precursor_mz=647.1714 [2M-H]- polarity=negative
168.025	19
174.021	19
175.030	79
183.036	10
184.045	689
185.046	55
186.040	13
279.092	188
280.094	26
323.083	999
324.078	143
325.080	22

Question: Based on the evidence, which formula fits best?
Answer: C13H16N4O4S
Question: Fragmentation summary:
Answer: 279.092 C12H15N4O2S-; 175.030 C4H7N4O2S-
Question: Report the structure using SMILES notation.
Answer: Cc1ccc(S(=O)(=O)NCc2cnn(C)n2)c(C)c1C(=O)O
Question: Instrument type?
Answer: Bruker timsTOF Pro 2
Question: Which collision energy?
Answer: stepped 20/40/60 eV
Question: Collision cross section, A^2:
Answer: 243.9
